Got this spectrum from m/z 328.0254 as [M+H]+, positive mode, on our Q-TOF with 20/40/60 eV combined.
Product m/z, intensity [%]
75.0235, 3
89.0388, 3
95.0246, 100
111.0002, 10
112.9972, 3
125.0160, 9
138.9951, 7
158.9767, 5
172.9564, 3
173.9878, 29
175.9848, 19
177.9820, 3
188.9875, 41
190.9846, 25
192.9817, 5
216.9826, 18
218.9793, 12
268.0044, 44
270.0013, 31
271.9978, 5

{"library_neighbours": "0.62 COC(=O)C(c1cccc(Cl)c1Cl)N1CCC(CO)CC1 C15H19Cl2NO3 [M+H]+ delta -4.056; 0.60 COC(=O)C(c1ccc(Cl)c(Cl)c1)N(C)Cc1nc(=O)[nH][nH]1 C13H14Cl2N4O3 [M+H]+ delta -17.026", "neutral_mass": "327.0177", "formula": "C13H11Cl2N3O3", "precursor_ion": "C13H12Cl2N3O3+", "fragments": "268.0044 C11H8Cl2N3O+, 216.9826 C9H7Cl2O2+, 188.9875 C8H7Cl2O+, 173.9878 C7H6Cl2N+, 95.0246 C4H3N2O+", "name": "methyl 2-(2,4-dichlorophenyl)-2-[(1H-pyrazol-3-yl)formamido]acetate", "smiles": "COC(=O)C(NC(=O)c1cc[nH]n1)c1ccc(Cl)cc1Cl"}
